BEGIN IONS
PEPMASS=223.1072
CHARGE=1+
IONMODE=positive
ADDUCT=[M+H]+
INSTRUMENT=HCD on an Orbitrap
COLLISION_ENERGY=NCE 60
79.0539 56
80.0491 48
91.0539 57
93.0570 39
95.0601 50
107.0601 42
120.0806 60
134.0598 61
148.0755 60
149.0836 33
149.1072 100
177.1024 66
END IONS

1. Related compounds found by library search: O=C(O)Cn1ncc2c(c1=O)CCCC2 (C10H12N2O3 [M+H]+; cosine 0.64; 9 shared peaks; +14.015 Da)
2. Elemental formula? C11H14N2O3
3. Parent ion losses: CH2O2 (formic acid (or H2O + CO)) to 177.1024
4. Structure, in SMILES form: O=C(O)Cn1nc2c(cc1=O)CCCCC2
